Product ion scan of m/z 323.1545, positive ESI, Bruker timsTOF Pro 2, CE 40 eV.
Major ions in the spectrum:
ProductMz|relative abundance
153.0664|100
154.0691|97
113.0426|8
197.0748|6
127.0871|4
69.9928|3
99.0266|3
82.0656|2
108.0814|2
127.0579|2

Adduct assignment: [M+H]+. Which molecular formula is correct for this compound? C15H22N4O2S. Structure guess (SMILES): N(Cc1nc(C(C)(C)C)cs1)C(=O)Nc1cc(C(C)C)on1.
